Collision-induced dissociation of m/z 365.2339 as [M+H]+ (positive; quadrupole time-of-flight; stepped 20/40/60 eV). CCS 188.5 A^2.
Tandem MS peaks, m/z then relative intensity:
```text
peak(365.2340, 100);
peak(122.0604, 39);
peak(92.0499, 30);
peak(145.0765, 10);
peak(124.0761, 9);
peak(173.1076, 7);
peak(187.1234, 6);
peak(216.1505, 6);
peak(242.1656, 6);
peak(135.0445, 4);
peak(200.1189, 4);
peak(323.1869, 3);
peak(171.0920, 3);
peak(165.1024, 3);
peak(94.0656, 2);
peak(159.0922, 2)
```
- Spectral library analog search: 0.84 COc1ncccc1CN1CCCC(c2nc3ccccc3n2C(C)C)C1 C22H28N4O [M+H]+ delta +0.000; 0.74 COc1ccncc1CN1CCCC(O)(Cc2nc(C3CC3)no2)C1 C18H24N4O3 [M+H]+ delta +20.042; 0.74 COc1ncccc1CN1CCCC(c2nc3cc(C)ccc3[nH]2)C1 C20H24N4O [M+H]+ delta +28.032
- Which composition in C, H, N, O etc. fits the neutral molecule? C22H28N4O
- Detected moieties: methoxy; tertiary amine; benzene ring; pyridine; piperidine; imidazole
- Resolved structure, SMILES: COc1ccncc1CN1CCCC(c2nc3ccccc3n2C(C)C)C1
